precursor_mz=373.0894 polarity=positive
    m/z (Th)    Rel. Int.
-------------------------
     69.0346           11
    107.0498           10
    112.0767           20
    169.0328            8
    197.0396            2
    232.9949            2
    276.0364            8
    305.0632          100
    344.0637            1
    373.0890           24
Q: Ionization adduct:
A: [M+H]+
Q: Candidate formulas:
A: C15H20N2O5S2 (+2.0 ppm), C17H19Cl2FN2O2 (+3.7 ppm), C14H17ClN4O6 (-4.1 ppm); 161 CHNOPSFCl formulas within 10 ppm
Q: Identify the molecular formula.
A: C15H20N2O5S2
Q: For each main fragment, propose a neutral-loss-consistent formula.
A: 305.0632 C11H17N2O4S2+; 112.0767 C6H10NO+; 69.0346 C4H5O+
Q: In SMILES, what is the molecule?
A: Cc1ccc(S(C)(=O)=O)cc1S(=O)(=O)N1CCN(C(=O)C2CC2)C1
Q: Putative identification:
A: 1-cyclopropanecarbonyl-3-(5-methanesulfonyl-2-methylbenzenesulfonyl)imidazolidine
Q: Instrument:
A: Bruker timsTOF Pro 2
Q: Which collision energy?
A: 20/40/60 eV combined
Q: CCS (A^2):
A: 173.2
